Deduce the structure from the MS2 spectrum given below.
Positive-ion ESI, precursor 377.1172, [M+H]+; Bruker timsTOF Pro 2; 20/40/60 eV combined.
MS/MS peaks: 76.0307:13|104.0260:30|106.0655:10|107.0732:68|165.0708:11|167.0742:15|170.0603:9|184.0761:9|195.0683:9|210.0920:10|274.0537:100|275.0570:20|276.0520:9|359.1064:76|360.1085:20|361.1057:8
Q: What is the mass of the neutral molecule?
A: 376.1093
Q: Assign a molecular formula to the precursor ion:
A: C18H21N2O5S+
Q: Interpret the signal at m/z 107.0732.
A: C7H9N+
Q: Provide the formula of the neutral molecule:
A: C18H20N2O5S
Q: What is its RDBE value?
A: 10
Q: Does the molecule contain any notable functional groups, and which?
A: carboxylic acid, amide, aniline nitrogen, sulfonamide, benzene ring
Q: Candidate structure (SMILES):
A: Cc1cccc(NS(=O)(=O)c2cccc(C(=O)NCC(C)C(=O)O)c2)c1
